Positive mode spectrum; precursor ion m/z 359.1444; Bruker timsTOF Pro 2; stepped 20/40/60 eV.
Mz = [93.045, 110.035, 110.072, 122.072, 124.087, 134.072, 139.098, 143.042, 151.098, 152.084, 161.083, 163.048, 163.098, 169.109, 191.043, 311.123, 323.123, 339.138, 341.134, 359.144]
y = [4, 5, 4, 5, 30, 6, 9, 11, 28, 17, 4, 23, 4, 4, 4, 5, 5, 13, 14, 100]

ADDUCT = [M+H]+
NEUTRAL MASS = 358.1365
CANDIDATE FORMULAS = C14H17F3N6O2 (+1.7 ppm), C18H25Cl2FN2 (-2.1 ppm), C14H25F3N2OS2 (+3.0 ppm), C16H26N2O3S2 (-3.8 ppm); 92 CHNOPSFCl formulas within 10 ppm
FORMULA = C14H17F3N6O2
FRAGMENTS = 341.134 C14H16F3N6O+, 339.138 C14H17F2N6O2+, 163.048 C6H6F3N2+, 151.098 C7H11N4+, 143.042 C6H5F2N2+, 139.098 C6H11N4+, 124.087 C6H10N3+, 110.035 C4H4N3O+
RDBE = 8
SMILES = Cc1n[nH]c(C2OCCC2NC(=O)Cn2nc(C(F)(F)F)cc2C)n1
